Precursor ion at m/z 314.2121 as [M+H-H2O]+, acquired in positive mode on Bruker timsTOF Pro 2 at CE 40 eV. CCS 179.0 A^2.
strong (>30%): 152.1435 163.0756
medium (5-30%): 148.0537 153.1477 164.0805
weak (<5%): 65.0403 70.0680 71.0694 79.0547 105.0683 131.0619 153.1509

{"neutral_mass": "331.2147", "precursor_ion": "C20H28NO2+", "fragments": "163.0756 C10H11O2+; 152.1435 C10H18N+; 148.0537 C9H8O2+; 79.0547 C6H7+", "formula": "C20H29NO3", "rdbe": "7", "groups": "amide, phenol, alcohol, benzene ring, pyrrolidine", "smiles": "c1cc(C(=O)N2CCCC2C2CCCCC2O)c(O)cc1C(C)C"}
